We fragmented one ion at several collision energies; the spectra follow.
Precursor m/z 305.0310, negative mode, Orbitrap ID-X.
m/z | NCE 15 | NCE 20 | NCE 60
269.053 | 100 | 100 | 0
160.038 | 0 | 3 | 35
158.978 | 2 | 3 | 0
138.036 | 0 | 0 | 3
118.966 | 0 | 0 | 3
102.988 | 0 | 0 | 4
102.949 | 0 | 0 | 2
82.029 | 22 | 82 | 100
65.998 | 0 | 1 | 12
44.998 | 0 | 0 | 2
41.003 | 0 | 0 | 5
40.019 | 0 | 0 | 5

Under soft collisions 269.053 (C12H8F3N2O2-) leads; under hard collisions 82.029 (C4H4NO-) leads.
ADDUCT: [M+Cl]-
FRAGMENTS: 269.053 C12H8F3N2O2-, 160.038 C7H5F3N-, 82.029 C4H4NO-, 65.998 C3NO-
FORMULA: C12H9F3N2O2
SMILES: Cc1oncc1C(=O)Nc1ccc(C(F)(F)F)cc1
NAME: leflunomide
